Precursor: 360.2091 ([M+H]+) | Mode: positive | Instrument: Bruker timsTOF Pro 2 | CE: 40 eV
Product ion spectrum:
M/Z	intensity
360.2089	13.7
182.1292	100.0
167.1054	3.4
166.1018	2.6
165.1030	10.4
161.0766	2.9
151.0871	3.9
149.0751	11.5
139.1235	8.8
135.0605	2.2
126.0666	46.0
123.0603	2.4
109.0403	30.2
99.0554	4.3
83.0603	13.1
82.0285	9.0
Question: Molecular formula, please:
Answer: C20H26FN3O2
Question: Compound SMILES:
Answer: Cn1cc(C(=O)NC2(c3cccc(F)c3)CCOCC2)c(C(C)(C)C)n1
